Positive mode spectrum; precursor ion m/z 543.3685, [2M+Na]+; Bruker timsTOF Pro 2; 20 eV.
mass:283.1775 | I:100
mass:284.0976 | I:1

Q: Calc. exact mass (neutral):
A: 260.1889
Q: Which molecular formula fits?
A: C16H24N2O
Q: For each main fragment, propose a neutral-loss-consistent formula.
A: 283.1775 C16H24N2NaO+
Q: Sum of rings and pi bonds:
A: 6
